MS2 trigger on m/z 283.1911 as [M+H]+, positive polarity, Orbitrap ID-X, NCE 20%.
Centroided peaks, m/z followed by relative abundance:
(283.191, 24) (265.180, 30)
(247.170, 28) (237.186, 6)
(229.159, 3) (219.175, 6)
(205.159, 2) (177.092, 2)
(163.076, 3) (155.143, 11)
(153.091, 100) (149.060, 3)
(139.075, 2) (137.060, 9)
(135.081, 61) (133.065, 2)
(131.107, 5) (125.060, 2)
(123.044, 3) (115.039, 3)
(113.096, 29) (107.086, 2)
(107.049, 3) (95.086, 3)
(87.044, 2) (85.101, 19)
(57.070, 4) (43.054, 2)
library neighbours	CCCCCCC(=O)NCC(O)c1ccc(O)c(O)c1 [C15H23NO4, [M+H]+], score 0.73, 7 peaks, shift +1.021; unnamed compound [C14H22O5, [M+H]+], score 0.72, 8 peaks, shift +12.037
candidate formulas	C9H26N6O2S (+0.1 ppm), C7H20F2N10 (-0.8 ppm), C13H27FO5 (-1.5 ppm), C17H22N4 (-2.2 ppm), C16H26O4 (+2.5 ppm); 6 CHNOPSFCl formulas within 5 ppm
formula	C16H26O4
fragments	265.180 C16H25O3+; 247.170 C16H23O2+; 155.143 C10H19O+; 153.091 C9H13O2+; 137.060 C8H9O2+; 135.081 C9H11O+; 113.096 C7H13O+; 85.101 C6H13+
np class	Polyketides > Meroterpenoids
groups	ketone; alcohol
smiles	CCCCCCC(O)C1CCC2=C(O1)C(O)CCC2=O
name	Koninginin E
main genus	Hypocrea
